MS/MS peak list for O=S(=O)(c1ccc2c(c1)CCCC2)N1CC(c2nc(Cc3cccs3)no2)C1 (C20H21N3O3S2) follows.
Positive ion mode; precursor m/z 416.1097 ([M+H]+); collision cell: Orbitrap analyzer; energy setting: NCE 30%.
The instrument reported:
205.043 2.8
195.047 30.4
193.043 34.4
192.035 9.5
159.091 22.8
151.033 3.8
149.096 9.4
140.016 4.2
139.032 88.0
97.010 100.0
79.021 4.5
55.018 7.3
